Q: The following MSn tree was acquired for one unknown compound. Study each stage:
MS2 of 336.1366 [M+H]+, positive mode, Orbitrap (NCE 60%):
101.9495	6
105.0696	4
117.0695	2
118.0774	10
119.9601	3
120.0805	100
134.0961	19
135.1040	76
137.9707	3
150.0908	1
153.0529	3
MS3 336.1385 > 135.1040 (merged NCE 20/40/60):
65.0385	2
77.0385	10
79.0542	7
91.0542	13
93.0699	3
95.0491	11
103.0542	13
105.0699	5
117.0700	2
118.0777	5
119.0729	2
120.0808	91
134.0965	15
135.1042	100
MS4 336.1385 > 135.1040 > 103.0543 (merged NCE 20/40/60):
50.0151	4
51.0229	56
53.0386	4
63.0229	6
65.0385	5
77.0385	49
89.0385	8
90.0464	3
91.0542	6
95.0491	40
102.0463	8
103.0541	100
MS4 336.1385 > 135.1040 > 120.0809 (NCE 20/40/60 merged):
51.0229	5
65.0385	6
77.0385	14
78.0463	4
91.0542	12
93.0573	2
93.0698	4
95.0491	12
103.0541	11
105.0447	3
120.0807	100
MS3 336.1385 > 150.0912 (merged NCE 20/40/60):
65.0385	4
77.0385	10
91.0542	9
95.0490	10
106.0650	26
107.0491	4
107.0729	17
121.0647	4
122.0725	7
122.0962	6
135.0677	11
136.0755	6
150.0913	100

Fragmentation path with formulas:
C16H22N3O3S+ -(C7H9N2O3S)-> C9H13N+ -(CH6N)-> C8H7+
C16H22N3O3S+ -(C7H9N2O3S)-> C9H13N+ -(CH3)-> C8H10N+
Anyone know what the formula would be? C16H21N3O3S
Molecular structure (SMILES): CNC(=O)c1cc(S(=O)(=O)N(C)c2cccc(C)c2C)cn1C
